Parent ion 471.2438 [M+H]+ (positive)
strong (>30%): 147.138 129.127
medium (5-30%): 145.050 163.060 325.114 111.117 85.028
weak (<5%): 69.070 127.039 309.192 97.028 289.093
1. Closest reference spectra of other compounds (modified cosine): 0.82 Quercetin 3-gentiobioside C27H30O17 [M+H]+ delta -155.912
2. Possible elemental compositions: C20H38O12 (+0.4 ppm), C22H38N4O3S2 (-4.3 ppm), C26H27FN8 (+4.8 ppm); 85 CHNOPSFCl formulas within 5 ppm
3. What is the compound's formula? C20H38O12
4. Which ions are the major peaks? 325.114 C12H21O10+; 163.060 C6H11O5+; 147.138 C8H19O2+; 145.050 C6H9O4+; 129.127 C8H17O+; 111.117 C8H15+; 85.028 C4H5O2+; 69.070 C5H9+
5. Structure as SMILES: C1(O)C(CO)OC(OC2C(OCCC(O)CCC(C)C)OC(CO)C(O)C2O)C(O)C1O
6. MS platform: Orbitrap ID-X
7. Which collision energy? 15% (normalized)
